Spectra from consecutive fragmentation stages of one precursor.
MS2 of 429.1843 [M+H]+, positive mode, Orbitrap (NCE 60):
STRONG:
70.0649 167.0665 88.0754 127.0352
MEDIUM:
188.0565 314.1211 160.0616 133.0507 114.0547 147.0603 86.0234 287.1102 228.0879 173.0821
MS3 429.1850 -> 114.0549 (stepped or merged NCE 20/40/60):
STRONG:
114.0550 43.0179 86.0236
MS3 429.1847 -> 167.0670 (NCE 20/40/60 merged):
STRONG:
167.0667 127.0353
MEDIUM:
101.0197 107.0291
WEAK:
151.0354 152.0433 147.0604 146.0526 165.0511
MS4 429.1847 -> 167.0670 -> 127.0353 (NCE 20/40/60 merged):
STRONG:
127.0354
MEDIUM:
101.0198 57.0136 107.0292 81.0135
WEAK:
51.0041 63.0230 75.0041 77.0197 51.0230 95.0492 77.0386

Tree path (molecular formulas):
C21H23F2N6O2+ -(C16H15F2N5)-> C5H8NO2+
C21H23F2N6O2+ -(C11H14N6O2)-> C10H9F2+ -(C3H4)-> C7H5F2+
Question: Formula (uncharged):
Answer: C21H22F2N6O2
Question: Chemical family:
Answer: Phenylpyrrolidines
Question: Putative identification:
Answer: Larotrectinib
Question: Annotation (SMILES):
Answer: O=C(Nc1cnn2ccc(N3CCCC3c3cc(F)ccc3F)nc12)N1CCC(O)C1
